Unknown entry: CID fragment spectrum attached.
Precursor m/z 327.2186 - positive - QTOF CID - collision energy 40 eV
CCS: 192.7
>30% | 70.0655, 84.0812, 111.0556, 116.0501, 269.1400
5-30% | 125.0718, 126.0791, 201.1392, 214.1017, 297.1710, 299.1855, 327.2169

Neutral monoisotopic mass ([M+H]+): 327.2186 - 1.0073 = 326.2113 Da
We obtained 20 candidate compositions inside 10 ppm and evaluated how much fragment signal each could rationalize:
C19H26N4O +2.0 ppm, 96%
C17H31N2O2P -3.0 ppm, 61%
C9H24F2N10O +3.3 ppm, 54%
C18H31ClN2O -3.6 ppm, 61%
C12H23FN10 +6.8 ppm, 78%
Fragment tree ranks C19H26N4O first (+2.0 ppm, RDBE 9).
So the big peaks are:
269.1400 C15H17N4O+, loss of C4H10
116.0501 C8H6N+, loss of C11H21N3O
111.0556 C5H7N2O+, loss of C14H20N2
84.0812 C5H10N+, loss of C14H17N3O; tetrahydropyridinium (piperidine type)
70.0655 C4H8N+, loss of C15H19N3O
The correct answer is N,N-dimethyl-1-(3-{3-[(piperidin-1-yl)methyl]phenyl}-1,2,4-oxadiazol-5-yl)cyclopropan-1-amine, C19H26N4O, SMILES c1(-c2noc(C3(N(C)C)CC3)n2)cccc(CN2CCCCC2)c1.
